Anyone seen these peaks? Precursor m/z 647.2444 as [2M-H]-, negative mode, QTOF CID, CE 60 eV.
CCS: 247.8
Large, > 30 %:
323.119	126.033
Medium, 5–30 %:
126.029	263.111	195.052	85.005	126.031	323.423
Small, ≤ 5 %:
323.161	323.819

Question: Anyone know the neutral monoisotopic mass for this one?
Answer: 324.1256
Question: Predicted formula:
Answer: C14H20N4O3S
Question: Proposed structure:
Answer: Cc1[nH]nc(C(=O)N2CCSC3(CCCCC3)C2)c1[N+](=O)[O-]
